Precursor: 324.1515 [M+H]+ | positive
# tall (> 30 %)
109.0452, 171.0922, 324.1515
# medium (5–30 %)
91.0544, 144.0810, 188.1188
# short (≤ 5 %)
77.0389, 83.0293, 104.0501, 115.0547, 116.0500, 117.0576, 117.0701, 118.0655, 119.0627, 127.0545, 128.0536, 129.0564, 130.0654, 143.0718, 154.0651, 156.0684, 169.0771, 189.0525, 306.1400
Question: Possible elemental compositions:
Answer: C13H23ClF5N (+0.9 ppm), C16H19F2N3O2 (-1.0 ppm), C19H18FN3O (+2.6 ppm), C9H16F3N9O (+3.8 ppm), C12H15F2N9 (+7.4 ppm); 37 CHNOPSFCl formulas within 10 ppm
Question: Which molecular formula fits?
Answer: C19H18FN3O
Question: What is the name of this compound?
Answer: 2-(2-fluorophenyl)-N-[2-(1-phenyl-1H-pyrazol-3-yl)ethyl]acetamide
Question: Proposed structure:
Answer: O=C(Cc1ccccc1F)NCCc1ccn(-c2ccccc2)n1
Question: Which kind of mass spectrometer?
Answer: Bruker timsTOF Pro 2
Question: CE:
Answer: 20/40/60 eV combined
Question: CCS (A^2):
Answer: 173.8
